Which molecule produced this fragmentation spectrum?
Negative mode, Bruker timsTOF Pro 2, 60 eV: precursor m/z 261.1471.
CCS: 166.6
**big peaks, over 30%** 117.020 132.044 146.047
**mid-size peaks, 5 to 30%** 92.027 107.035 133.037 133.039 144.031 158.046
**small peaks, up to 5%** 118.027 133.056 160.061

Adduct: [M-H]-
Formula: C12H18N6O
Smiles: N(CCO)C1CCN(c2ncnc3nc[nH]c23)CC1
Name: 2-{[1-(7H-purin-6-yl)piperidin-4-yl]amino}ethan-1-ol
